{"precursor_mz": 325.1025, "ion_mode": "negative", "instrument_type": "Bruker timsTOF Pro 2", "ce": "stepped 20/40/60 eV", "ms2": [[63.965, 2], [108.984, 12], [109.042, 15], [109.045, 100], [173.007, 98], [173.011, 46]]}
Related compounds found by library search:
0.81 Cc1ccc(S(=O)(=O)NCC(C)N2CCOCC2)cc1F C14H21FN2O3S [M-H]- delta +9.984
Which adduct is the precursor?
[M-H]-
What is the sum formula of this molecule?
C15H19FN2O3S
Give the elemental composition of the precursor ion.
C15H18FN2O3S-
Give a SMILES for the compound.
Cc1cc(F)cc(S(=O)(=O)N2CCCC2C(=O)NC2CC2)c1
What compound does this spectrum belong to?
N-cyclopropyl-1-(3-fluoro-5-methylbenzenesulfonyl)pyrrolidine-2-carboxamide
